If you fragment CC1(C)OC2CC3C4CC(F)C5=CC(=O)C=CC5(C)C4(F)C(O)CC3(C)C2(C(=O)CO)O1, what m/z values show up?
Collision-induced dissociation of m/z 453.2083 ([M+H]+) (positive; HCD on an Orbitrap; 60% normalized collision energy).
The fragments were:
strong (>30%): 121.0645
medium (5-30%): 59.0489 91.0539 105.0695 119.0852 135.0801 145.0645 159.0801 167.0665 171.0802
